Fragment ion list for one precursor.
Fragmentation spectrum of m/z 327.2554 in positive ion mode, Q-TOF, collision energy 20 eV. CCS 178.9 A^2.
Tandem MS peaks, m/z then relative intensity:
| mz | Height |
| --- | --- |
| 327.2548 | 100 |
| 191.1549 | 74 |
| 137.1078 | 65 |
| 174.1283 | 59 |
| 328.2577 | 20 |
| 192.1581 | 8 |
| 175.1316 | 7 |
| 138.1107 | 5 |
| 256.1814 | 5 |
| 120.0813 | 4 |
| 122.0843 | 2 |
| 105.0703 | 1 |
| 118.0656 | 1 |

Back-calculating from [M+H]+, 327.2554 - 1.0073 yields a neutral mass of 326.2481 Da.
Candidates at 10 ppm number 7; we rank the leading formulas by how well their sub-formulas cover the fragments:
C20H30N4 +3.3 ppm, 84%
C17H31FN4O -0.2 ppm, 58%
C17H34N4S -7.0 ppm, 58%
C10H28F2N10 +4.5 ppm, 56%
Best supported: C20H30N4, mass error +3.3 ppm, RDBE 8.
Observed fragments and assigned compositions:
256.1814 C16H22N3+, loss of pyrrolidine (C4H9N)
191.1549 C12H19N2+, loss of C8H12N2
174.1283 C12H16N+, loss of C8H15N3
137.1078 C8H13N2+, loss of C12H18N2
120.0813 C8H10N+, loss of C12H21N3
These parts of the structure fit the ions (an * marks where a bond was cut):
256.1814 *Cc1ccccc1CNCc1c[nH]nc1C(C)(C)C
191.1549 *NCc1ccccc1CN1CCCC1
174.1283 *Cc1ccccc1CN1CCCC1
137.1078 *Cc1c[nH]nc1C(C)(C)C
Note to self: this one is CC(C)(C)c1n[nH]cc1CNCc1ccccc1CN1CCCC1, C20H30N4.
